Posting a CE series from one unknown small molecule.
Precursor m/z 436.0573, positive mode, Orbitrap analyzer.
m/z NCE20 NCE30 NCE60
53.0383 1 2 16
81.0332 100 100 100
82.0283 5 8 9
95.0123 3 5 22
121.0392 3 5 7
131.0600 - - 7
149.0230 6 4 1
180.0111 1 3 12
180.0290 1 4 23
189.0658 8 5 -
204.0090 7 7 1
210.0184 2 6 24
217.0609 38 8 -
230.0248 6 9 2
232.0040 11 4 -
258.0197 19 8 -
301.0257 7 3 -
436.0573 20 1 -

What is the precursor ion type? [M+H]+. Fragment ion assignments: 232.0040 C9H5F3NOS+; 217.0609 C11H9N2O3+; 210.0184 C10H6F2NS+. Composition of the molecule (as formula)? C19H12F3N3O4S. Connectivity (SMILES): O=C(c1cc(-c2ccco2)on1)N1CC(Oc2nc3c(C(F)(F)F)cccc3s2)C1.
